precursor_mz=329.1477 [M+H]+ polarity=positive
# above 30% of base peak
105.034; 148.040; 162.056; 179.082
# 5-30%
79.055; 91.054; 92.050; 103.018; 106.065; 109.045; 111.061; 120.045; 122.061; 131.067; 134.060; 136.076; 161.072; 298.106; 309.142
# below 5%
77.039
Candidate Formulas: C11H25N2O7P (+1.5 ppm), C16H19F3N2O2 (+1.7 ppm), C18H26ClFS (-7.2 ppm), C22H17FN2 (+8.7 ppm); 50 CHNOPSFCl formulas within 10 ppm
Formula: C16H19F3N2O2
Diagnostic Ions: 105.034 = benzoyl
Smiles: CNC(=O)c1cccc(C(=O)NC2(C(F)(F)F)CCCCC2)c1
Instrument: Bruker timsTOF Pro 2
Collision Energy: 40 eV
Ccs: 179.2
